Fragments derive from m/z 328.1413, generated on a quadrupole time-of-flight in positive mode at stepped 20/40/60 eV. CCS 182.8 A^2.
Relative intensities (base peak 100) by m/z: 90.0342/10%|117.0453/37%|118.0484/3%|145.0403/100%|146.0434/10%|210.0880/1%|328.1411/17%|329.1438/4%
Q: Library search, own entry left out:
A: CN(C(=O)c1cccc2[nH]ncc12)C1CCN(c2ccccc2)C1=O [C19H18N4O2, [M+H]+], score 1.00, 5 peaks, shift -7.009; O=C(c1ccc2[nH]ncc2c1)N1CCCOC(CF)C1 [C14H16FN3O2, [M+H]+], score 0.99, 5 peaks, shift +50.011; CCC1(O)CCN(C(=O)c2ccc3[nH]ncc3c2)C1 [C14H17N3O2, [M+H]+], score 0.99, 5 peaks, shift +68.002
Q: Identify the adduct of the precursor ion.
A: [M+H]+
Q: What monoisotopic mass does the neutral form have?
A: 327.1331
Q: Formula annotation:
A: C16H17N5O3
Q: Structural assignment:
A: Cc1noc(C2CN(C(=O)c3cc4cccnc4[nH]3)CC(C)O2)n1
